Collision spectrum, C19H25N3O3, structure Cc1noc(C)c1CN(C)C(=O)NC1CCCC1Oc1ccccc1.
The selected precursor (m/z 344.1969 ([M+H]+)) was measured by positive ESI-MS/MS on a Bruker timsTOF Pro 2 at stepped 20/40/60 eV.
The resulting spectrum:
# abundant
68.050,110.060
# less abundant
84.081,178.124,193.134,344.197
# low abundance
67.054,95.049,204.103,247.144,250.156,287.175
Ion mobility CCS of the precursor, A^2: 181.6
